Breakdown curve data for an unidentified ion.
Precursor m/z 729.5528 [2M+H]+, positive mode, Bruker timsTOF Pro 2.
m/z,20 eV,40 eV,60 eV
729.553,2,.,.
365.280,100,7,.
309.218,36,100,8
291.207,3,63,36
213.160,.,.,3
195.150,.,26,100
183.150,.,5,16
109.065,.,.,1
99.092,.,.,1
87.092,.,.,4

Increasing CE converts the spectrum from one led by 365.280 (C21H37N2O3+) to one led by 195.150 (C11H19N2O+).
1. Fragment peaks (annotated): 365.280 C21H37N2O3+; 309.218 C17H29N2O3+; 291.207 C17H27N2O2+; 195.150 C11H19N2O+; 183.150 C10H19N2O+
2. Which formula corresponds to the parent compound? C21H36N2O3
3. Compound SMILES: CC(C)(C)OC(=O)C1C(CNC2CCN(C(=O)C3CCCC3)C2)C1(C)C
4. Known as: tert-butyl 3-{[(1-cyclopentanecarbonylpyrrolidin-3-yl)amino]methyl}-2,2-dimethylcyclopropane-1-carboxylate
